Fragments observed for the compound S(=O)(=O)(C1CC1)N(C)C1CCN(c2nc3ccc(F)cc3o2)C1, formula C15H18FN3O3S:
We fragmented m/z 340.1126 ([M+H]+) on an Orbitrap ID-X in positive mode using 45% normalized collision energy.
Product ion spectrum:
TALL, 30-100%: 205.077, 70.065, 166.054, 165.046, 204.069, 340.112 | MEDIUM, 5-30%: 110.084, 235.112, 68.049, 220.088, 189.046, 207.080, 138.035, 163.043, 206.085, 192.069 | SHORT, 0-5%: 218.109, 188.051, 83.073, 125.005
